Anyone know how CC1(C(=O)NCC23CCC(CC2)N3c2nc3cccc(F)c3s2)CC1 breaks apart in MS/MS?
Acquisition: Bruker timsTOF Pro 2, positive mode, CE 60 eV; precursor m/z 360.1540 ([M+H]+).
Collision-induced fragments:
{"peak_list": [[77.0389, 69], [83.0494, 34], [91.0547, 62], [93.0702, 56], [100.0758, 3], [110.0408, 8], [127.0020, 21], [142.0128, 17], [169.0235, 100], [181.0243, 4], [233.0553, 3]]}
Ion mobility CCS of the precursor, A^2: 182.5
